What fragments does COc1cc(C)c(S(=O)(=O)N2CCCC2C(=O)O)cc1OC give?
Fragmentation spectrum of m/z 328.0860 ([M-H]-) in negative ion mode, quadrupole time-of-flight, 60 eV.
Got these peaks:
<63.963, 4> <93.035, 33> <121.030, 100> <136.054, 48> <137.026, 2>
<151.078, 5>
Ion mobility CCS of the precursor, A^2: 173.8
